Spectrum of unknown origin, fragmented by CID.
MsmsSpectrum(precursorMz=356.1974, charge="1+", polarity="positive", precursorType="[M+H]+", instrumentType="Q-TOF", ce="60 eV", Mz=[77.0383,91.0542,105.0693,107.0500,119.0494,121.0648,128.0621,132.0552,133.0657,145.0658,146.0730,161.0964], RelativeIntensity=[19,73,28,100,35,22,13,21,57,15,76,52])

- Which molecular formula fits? C20H25N3O3
- Substance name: N-(2,2-dimethyl-3,4-dihydro-2H-1-benzopyran-4-yl)-3-(oxan-4-yl)-1H-pyrazole-4-carboxamide
- Annotated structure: CC1(C)CC(NC(=O)c2c[nH]nc2C2CCOCC2)c2ccccc2O1
